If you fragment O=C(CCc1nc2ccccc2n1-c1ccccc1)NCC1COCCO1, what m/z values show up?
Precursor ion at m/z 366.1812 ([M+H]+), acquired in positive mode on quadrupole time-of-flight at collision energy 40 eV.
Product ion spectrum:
ms2 = [(207.092, 27, "C14H11N2+"), (221.108, 7, "C15H13N2+"), (249.103, 100, "C16H13N2O+")]
Ion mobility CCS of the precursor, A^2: 196.1
